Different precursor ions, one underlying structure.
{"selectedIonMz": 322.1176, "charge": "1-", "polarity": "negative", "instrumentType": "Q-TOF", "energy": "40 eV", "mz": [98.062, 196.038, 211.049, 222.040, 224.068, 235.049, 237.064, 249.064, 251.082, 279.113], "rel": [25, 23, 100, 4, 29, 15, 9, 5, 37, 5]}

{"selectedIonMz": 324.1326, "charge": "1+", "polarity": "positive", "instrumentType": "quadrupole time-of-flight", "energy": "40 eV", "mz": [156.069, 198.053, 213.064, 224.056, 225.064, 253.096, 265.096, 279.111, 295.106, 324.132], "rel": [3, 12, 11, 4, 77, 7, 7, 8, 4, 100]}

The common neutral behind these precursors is 323.1249 from 322.1176 as [M-H]-, 323.1253 from 324.1326 as [M+H]+.
- Neutral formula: C16H16F3N3O
- Fragmentation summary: from the [M-H]- precursor, 251.082 C13H10F3N2-, 224.068 C12H9F3N-, 211.049 C10H6F3N2-, 196.038 C10H5F3N-, 98.062 C5H8NO-
- Structure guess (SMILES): c1cc(C(F)(F)F)cc2nccc(N3CC(C)C(C(N)=O)C3)c12
